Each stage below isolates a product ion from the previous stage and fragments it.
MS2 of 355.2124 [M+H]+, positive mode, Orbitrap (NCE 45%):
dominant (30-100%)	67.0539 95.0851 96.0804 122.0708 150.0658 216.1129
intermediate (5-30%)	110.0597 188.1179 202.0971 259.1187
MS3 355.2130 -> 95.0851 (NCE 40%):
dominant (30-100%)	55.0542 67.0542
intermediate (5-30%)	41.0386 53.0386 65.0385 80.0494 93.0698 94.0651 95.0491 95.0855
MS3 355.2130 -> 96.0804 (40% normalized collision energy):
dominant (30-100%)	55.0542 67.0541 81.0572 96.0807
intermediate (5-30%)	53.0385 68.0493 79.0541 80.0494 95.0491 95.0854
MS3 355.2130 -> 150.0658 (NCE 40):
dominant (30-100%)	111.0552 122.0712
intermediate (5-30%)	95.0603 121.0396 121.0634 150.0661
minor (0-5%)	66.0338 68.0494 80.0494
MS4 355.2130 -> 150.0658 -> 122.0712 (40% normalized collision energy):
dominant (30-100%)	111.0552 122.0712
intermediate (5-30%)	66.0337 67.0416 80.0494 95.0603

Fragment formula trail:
C20H27N4O2+ -(C13H16N4O2)-> C7H11+
C20H27N4O2+ -(C14H17N3O2)-> C6H10N+
C20H27N4O2+ -(C13H19NO)-> C7H8N3O+ -(CO)-> C6H8N3+
Elemental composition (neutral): C20H26N4O2. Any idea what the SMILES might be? O=C(C1CCCC2CC21)N1CCC2(C1)CN(c1ncc3c(n1)COC3)C2.
